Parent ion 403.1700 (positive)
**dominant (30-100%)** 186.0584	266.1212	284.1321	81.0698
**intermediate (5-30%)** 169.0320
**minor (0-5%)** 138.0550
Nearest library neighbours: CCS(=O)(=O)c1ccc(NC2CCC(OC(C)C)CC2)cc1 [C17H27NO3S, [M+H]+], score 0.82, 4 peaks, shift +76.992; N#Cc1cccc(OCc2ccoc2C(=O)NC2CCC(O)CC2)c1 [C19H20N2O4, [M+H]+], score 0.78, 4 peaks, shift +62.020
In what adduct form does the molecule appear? [M+H]+
Formulas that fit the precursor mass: C14H32ClN4O3PS (+1.5 ppm), C12H31N6O3PS2 (-2.3 ppm), C21H26F4OS (-3.3 ppm), C21H26N2O4S (+3.5 ppm), C18H30N2O4S2 (-4.9 ppm); 67 CHNOPSFCl formulas within 5 ppm
State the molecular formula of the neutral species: C21H26N2O4S
Which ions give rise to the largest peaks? 284.1321 C14H22NO3S+, 266.1212 C14H20NO2S+, 186.0584 C8H12NO2S+, 169.0320 C8H9O2S+, 81.0698 C6H9+
What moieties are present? sulfonamide; carbamate; benzene ring
Suggested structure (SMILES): Cc1ccc(C)c(S(=O)(=O)NC2CCCC(OC(=O)Nc3ccccc3)C2)c1
Instrument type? Orbitrap ID-X
Which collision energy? NCE 15
